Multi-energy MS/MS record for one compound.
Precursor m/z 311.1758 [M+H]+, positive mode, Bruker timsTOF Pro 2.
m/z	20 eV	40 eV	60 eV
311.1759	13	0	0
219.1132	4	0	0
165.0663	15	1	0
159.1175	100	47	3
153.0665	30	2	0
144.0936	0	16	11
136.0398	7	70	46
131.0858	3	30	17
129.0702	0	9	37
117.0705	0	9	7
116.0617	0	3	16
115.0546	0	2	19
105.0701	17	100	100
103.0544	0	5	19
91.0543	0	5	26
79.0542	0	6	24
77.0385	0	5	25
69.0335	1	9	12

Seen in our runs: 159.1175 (C12H15+) tops the low-energy scan, 105.0701 (C8H9+) tops the high-energy scan.
Fragments	165.0663 C8H9N2O2+; 159.1175 C12H15+; 153.0665 C7H9N2O2+; 144.0936 C11H12+; 136.0398 C7H6NO2+; 131.0858 C10H11+; 129.0702 C10H9+; 116.0617 C9H8+
Formula	C19H22N2O2
Smiles	Cc1ccc(C2CCCCN2C(=O)c2cc(C3CC3)on2)cc1
